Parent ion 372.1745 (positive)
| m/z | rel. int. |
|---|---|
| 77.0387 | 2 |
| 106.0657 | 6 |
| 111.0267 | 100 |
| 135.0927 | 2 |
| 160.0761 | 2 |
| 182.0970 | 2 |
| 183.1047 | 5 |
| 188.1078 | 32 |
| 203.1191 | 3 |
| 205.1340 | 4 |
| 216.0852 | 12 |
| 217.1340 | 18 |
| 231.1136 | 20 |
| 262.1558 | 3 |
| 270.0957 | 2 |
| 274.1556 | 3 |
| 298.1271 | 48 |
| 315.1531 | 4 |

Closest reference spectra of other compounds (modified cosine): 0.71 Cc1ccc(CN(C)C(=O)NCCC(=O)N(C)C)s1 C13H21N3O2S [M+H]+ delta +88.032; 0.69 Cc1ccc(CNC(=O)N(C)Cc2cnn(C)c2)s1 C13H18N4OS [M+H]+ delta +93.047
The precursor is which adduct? [M+H]+
Neutral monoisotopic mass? 371.1667
Elemental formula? C20H25N3O2S
Which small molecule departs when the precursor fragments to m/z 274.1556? C5H6S
Which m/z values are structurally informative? 77.0387 = phenyl
Substructure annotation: amide, urea, benzene ring, thiophene
Write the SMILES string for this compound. Cc1ccsc1CN(C)C(=O)NCc1cccc(NC(=O)C2CCC2)c1
MS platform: Bruker timsTOF Pro 2
Energy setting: 20/40/60 eV combined
CCS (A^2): 186.1
